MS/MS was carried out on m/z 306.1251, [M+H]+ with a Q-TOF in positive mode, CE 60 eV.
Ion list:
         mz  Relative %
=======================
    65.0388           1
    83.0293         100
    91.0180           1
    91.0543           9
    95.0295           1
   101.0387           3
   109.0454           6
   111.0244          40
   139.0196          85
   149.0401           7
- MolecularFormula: C15H16FN3O3
- Structure, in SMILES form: CCOc1c(F)cccc1C(=O)NCc1nc(C2CC2)no1
- Identify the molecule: N-[(3-cyclopropyl-1,2,4-oxadiazol-5-yl)methyl]-2-ethoxy-3-fluorobenzamide
